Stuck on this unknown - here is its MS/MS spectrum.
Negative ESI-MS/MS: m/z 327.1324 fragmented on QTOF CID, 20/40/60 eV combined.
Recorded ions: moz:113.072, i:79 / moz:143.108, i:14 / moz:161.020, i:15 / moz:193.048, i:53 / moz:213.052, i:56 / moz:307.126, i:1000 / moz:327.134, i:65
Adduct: [M-H]-
Neutral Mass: 328.1399
Precursor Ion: C16H18F3N2O2-
Fragments: 307.126 C16H17F2N2O2-; 193.048 C11H7F2O-; 113.072 C5H9N2O-
Neutral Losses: FH (hydrogen fluoride) to 307.126
Formula: C16H19F3N2O2
Rdbe: 7
Groups: amide; benzene ring; pyrrolidine; trifluoromethyl
Smiles: C1(C(N)=O)CCN(C(=O)CC(C)c2ccc(C(F)(F)F)cc2)C1
